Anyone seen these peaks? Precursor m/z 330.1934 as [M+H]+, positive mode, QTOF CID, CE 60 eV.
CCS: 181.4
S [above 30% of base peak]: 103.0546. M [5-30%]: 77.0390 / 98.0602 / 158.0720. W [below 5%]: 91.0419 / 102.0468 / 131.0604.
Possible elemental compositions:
C11H29Cl2N7 (-0.1 ppm), C17H23N5O2 (+2.9 ppm), C14H29F2NO3S (+7.6 ppm), C12H21F2N9 (-8.1 ppm), C10H28FN7S2 (+9.0 ppm); 25 CHNOPSFCl formulas within 10 ppm
Based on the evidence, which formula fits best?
C17H23N5O2
Key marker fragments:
77.0390 = phenyl
Structure, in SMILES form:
CNC(=O)C1(COC)CCCN1Cc1cnn(-c2ccccc2)n1
